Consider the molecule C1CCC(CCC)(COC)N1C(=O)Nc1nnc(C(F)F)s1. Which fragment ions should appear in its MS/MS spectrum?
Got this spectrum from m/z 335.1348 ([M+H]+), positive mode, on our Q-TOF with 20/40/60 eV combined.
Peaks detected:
high (>30%): 184.1345 [C10H18NO2+]
mid (5-30%): 124.1127 [C8H14N+],126.1284 [C8H16N+],128.0713,152.1079,158.1546 [C9H20NO+],177.9889 [C4H2F2N3OS+],335.1361 [C13H21F2N4O2S+]
low (<5%): 82.0656 [C5H8N+],96.0814 [C6H10N+],97.0887 [C6H11N+],102.0553,109.1016 [C8H13+],110.0972 [C7H12N+],142.0868 [C7H12NO2+]
